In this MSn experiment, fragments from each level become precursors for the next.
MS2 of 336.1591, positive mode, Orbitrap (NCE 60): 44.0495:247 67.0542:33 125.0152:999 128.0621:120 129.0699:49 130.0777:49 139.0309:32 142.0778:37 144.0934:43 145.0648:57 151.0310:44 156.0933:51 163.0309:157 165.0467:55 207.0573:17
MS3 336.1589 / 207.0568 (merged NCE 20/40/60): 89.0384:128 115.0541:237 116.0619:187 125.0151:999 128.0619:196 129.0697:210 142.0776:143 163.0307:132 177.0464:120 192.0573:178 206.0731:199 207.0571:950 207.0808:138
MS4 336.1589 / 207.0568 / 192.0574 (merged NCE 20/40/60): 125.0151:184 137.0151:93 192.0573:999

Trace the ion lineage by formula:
C16H23ClN5O+, minus C4H11N5 gives C12H12ClO+
Ion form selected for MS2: [M+H]+
Which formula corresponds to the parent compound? C16H22ClN5O
Which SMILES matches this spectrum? Cn1nnnc1C(C)NCC1(c2ccc(Cl)cc2)CCOCC1
